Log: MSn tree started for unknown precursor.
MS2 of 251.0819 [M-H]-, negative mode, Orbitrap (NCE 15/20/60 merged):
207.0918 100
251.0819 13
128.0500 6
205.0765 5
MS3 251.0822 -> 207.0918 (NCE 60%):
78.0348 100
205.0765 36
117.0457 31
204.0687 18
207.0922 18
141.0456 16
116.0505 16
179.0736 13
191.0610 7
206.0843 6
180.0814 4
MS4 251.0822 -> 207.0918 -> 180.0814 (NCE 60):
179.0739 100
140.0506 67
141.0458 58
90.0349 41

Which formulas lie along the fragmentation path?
C15H11N2O2- -(CO2)-> C14H11N2- -(CHN)-> C13H10N-
FORMULA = C15H12N2O2
SMILES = O=C(O)c1cc2ccccc2n1Cc1ccncc1
NAME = 1-[(pyridin-4-yl)methyl]-1H-indole-2-carboxylic acid
